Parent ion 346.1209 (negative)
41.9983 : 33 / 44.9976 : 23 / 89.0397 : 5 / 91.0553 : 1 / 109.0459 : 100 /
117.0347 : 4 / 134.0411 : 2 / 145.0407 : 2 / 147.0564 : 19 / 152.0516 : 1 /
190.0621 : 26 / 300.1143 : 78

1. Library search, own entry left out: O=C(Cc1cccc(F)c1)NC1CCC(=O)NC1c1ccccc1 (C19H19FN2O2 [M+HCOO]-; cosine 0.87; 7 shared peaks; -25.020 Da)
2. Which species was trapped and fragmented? [M+HCOO]-
3. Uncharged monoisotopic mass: 301.1227
4. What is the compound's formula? C16H16FN3O2
5. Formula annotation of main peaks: 300.1143 C16H15FN3O2-; 190.0621 C9H8N3O2-; 147.0564 C8H7N2O-; 109.0459 C7H6F-; 41.9983 CNO-
6. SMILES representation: O=C(Cc1cccc(F)c1)NC1CCc2n[nH]c(=O)cc2C1
7. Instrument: Orbitrap ID-X, MSn scans merged into one pseudo-MS2
8. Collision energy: merged NCE 15/20/40/60
